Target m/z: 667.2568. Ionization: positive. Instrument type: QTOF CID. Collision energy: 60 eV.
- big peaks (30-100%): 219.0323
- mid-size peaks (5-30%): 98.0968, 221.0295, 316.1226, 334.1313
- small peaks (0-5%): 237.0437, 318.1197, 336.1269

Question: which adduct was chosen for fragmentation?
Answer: [2M+H]+
Question: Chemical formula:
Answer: C17H20ClN3O2
Question: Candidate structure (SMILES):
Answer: Cc1cc(C(=O)N2CC(O)CCC2C)nn1-c1cccc(Cl)c1
